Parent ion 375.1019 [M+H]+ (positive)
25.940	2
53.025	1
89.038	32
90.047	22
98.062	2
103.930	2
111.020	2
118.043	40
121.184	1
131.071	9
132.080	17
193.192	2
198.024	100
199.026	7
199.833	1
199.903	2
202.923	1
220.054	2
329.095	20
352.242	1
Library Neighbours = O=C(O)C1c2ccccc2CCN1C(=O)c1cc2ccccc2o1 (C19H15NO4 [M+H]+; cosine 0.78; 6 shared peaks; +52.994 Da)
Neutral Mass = 374.0936
Formula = C18H18N2O5S
Fragments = 198.024 C8H8NO3S+; 118.043 C8H6O+; 89.038 C7H5+
Smiles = NS(=O)(=O)Cc1cccc(C(=O)N2Cc3ccccc3CC2C(=O)O)c1
Instrument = Bruker timsTOF Pro 2
Collision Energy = 20/40/60 eV combined
Ccs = 193.5
